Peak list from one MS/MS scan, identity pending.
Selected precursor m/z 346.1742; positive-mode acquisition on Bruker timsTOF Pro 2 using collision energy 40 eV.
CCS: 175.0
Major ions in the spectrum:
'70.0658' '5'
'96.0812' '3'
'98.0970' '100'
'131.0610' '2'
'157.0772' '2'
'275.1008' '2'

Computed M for [M+H]+: 346.1742 - 1.0073 = 345.1669
Entry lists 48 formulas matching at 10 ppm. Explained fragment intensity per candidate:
C11H20FN9O3 -1.1 ppm, 100%
C16H22F3N3O2 +1.5 ppm, 100%
C14H19N9O2 +2.2 ppm, 100%
C18H23N3O4 -5.6 ppm, 100%
C22H20FN3 +8.1 ppm, 100%
C16H22F3N3O2 or C14H19N9O2? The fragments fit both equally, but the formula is C16H22F3N3O2 (+1.5 ppm, RDBE 6).
Fragment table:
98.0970 C6H12N+, loss of C10H11F3N2O2
70.0658 C4H8N+, loss of C12H15F3N2O2
Substructure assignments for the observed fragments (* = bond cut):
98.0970 *C1CCN(C)CC1
So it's CN1CCC(Nc2ccccc2NC(=O)COCC(F)(F)F)CC1, which fits C16H22F3N3O2.
